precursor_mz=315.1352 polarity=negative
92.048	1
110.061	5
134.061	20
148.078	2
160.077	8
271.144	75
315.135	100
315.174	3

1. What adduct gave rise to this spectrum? [M-H]-
2. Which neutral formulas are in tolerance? C17H20N2O4 (+0.5 ppm), C17H26ClFS (-1.0 ppm), C15H22F2N2OS (+1.2 ppm), C11H26Cl2N4O2 (-2.5 ppm), C14H27ClF2OS (-4.6 ppm); 47 CHNOPSFCl formulas within 10 ppm
3. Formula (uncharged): C17H20N2O4
4. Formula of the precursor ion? C17H19N2O4-
5. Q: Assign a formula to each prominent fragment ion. 271.144 C16H19N2O2-, 160.077 C10H10NO-, 134.061 C8H8NO-, 110.061 C6H8NO-
6. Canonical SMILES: Cc1cc(C(=O)O)cc(C(=O)NC(C)Cc2c(C)noc2C)c1
7. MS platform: Bruker timsTOF Pro 2
8. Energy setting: 20 eV
9. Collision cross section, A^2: 185.8
